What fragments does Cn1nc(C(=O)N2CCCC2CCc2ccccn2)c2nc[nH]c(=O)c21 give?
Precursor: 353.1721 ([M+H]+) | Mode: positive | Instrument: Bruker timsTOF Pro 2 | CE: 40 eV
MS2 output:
<mz_values>93.057 106.066 117.058 118.065 119.073 130.066 131.073 132.081 145.090 148.112 160.113 177.041 335.161 353.171</mz_values>
<intensity_values>8 4 4 8 3 2 6 4 2 4 44 100 5 11</intensity_values>
<label>"C6H7N+" "C7H8N+" "C8H7N+" "C8H8N+" "C8H9N+" "C9H8N+" "C9H9N+" "C9H10N+" "C10H11N+" "C10H14N+" "C11H14N+" "C7H5N4O2+" "C18H19N6O+" "C18H21N6O2+"</label>
CCS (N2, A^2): 185.8
